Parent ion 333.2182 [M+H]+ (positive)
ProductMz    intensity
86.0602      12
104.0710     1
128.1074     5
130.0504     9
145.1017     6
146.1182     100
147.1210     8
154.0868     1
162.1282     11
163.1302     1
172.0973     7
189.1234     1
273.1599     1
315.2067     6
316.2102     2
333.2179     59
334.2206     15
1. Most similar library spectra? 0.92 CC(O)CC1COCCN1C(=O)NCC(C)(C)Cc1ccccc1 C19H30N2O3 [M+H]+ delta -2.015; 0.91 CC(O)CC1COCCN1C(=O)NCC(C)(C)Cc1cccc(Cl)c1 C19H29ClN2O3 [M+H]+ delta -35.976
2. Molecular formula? C19H28N2O3
3. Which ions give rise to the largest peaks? 315.2067 C19H27N2O2+; 172.0973 C8H14NO3+; 162.1282 C11H16N+; 146.1182 C7H16NO2+; 86.0602 C4H8NO+
4. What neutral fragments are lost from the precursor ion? H2O (water) to 315.2067
5. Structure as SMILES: CC(O)CC1COCCN1C(=O)NCC1(Cc2ccccc2)CC1
6. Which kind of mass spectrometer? Bruker timsTOF Pro 2
7. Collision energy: 20 eV
8. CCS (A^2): 177.4
